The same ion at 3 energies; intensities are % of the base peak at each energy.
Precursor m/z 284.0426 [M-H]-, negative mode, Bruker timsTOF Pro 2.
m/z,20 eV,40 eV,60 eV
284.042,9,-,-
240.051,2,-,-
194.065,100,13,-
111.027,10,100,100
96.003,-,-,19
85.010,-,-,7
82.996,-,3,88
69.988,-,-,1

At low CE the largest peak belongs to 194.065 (C10H12NOS-); by high CE, 111.027 (C6H7S-) is largest.
fragments	194.065 C10H12NOS-, 111.027 C6H7S-, 96.003 C5H4S-, 82.996 C4H3S-
formula	C12H15NO3S2
smiles	CCc1ccsc1C(=O)NC1(C(=O)O)CCSC1
